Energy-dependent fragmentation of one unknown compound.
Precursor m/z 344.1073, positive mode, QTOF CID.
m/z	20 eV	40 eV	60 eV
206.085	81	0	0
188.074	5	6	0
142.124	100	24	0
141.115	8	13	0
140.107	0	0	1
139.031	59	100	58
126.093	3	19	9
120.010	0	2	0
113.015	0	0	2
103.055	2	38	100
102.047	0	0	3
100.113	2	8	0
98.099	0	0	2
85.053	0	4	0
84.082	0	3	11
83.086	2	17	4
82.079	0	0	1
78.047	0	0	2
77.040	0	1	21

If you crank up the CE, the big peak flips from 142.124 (C8H16NO+) to 103.055 (C8H7+).
Adduct	[M+H]+
Fragments	206.085 C8H16NO3S+; 142.124 C8H16NO+; 141.115 C8H15NO+; 139.031 C8H8Cl+; 126.093 C7H12NO+; 103.055 C8H7+; 84.082 C5H10N+; 83.086 C6H11+
Formula	C16H22ClNO3S
Smiles	CC(c1ccc(Cl)cc1)S(=O)(=O)CC(=O)N1CCCC1(C)C
Name	2-[1-(4-chlorophenyl)ethanesulfonyl]-1-(2,2-dimethylpyrrolidin-1-yl)ethan-1-one
